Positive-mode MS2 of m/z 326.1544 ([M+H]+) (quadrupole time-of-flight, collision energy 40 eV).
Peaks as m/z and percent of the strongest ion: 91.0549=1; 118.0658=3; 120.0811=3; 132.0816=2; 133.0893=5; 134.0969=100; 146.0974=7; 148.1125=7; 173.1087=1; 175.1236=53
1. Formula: C15H23N3O3S
2. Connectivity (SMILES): Cc1cccc(N2CCN(S(=O)(=O)N3CCOCC3)CC2)c1
